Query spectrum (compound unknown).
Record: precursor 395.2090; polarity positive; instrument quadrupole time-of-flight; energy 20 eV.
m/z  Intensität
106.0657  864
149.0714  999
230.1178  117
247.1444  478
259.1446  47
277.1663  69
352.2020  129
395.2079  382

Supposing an [M+H]+ ion, M works out to 395.2090 - 1.0073 = 394.2017 Da.
For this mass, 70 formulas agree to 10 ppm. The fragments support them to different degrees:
C19H27FN4O4 +0.2 ppm, 100%
C20H31N2O4P -1.1 ppm, 100%
C22H26N4O3 +3.1 ppm, 100%
Parsimony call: C22H26N4O3 (+3.1 ppm, RDBE 12) beats C19H27FN4O4, which covers the fragments equally but needs more heteroatom kinds.
Annotated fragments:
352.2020 C21H26N3O2+, loss of isocyanic acid (CHNO)
247.1444 C14H19N2O2+, loss of C8H8N2O
230.1178 C14H16NO2+, loss of C8H11N3O
149.0714 C8H9N2O+, loss of C14H18N2O2
106.0657 C7H8N+, loss of C15H19N3O3
The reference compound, NC(=O)Nc1ccc(CNC(=O)C2CCCN(C(=O)Cc3ccccc3)C2)cc1, has the formula C22H26N4O3.
